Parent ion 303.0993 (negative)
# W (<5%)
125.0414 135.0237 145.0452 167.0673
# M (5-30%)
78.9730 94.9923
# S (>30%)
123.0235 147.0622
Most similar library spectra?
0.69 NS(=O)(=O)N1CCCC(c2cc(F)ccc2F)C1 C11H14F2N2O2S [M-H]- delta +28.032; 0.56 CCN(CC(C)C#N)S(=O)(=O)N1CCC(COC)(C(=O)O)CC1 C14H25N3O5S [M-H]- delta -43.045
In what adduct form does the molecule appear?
[M-H]-
MolecularFormula:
C13H18F2N2O2S
Precursor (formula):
C13H17F2N2O2S-
How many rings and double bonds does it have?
5
Candidate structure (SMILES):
CCNS(=O)(=O)N1CCCC(c2cc(F)ccc2F)C1
Any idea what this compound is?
3-(2,5-difluorophenyl)-N-ethylpiperidine-1-sulfonamide
Instrument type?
Bruker timsTOF Pro 2
CE:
40 eV
Collision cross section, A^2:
166.7
